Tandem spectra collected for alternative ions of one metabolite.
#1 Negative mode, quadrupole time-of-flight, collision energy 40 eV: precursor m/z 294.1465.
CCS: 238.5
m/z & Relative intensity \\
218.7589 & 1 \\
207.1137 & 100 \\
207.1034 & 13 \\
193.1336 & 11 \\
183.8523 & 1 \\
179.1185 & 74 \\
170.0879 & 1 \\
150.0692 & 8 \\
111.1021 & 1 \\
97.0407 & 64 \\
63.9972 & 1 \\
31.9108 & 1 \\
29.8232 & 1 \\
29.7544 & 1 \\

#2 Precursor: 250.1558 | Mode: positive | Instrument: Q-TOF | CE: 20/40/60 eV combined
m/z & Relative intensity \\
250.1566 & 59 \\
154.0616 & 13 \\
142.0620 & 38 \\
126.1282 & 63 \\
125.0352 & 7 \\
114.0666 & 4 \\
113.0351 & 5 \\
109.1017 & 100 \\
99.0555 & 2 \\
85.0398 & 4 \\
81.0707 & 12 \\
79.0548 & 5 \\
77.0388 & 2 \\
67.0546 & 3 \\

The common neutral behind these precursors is 249.1483 from 294.1465 as [M+HCOO]-; 249.1485 from 250.1558 as [M+H]+.
Which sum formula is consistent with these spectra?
C13H19N3O2
Fragment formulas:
from the [M+HCOO]- precursor, 207.1137 C11H15N2O2-, 150.0692 C7H8N3O-, 97.0407 C4H5N2O-
Structure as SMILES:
Cc1nocc1NC(=O)NC1CC12CCCCC2
